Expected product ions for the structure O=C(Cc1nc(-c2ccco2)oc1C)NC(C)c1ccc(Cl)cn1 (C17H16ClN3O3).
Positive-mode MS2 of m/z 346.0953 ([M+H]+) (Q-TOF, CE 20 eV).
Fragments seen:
30-100% at m/z 346.0960	190.0504	157.0532.
5-30% at m/z 207.0770	162.0555	140.0265.
0-5% at m/z 328.0851	189.0661.
Ion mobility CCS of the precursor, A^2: 176.6
